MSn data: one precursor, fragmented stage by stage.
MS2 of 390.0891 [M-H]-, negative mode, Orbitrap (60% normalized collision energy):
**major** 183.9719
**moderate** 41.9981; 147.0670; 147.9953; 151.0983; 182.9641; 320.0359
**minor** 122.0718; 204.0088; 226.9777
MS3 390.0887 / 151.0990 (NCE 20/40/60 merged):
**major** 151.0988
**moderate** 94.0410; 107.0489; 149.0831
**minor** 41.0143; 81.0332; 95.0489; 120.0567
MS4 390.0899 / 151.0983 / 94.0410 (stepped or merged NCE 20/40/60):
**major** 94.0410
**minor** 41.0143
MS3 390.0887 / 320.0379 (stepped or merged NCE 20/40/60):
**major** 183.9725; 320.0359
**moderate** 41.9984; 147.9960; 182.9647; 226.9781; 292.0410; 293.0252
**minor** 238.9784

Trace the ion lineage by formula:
C18H18Cl2N5O-, minus C11H7Cl2NO gives C7H11N4-, minus C3H7N gives C4H4N3-
Formula:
C18H19Cl2N5O
Which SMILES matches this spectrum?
CCn1cnnc1C1CCN(C(=O)c2cc3c(Cl)c(Cl)ccc3[nH]2)CC1
